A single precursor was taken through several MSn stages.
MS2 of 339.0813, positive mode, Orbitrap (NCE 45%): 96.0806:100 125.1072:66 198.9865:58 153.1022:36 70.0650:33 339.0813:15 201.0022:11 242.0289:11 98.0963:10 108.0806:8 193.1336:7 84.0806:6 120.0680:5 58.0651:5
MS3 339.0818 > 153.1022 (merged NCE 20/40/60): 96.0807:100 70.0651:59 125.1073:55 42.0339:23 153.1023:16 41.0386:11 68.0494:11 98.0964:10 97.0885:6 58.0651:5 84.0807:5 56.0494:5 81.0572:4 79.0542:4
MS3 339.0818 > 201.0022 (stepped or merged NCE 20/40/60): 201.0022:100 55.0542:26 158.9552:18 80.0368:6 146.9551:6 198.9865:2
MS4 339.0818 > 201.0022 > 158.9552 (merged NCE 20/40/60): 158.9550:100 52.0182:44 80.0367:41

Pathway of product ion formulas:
C14H20BrN4O+ -(C6H7BrN2)-> C8H13N2O+
C14H20BrN4O+ -(C7H10N2O)-> C7H10BrN2+ -(C3H6)-> C4H4BrN2+
{"adduct": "[M+H]+", "formula": "C14H19BrN4O", "smiles": "O=C1C(N2CC(Cn3cc(Br)cn3)C2)CCN1C1CC1"}
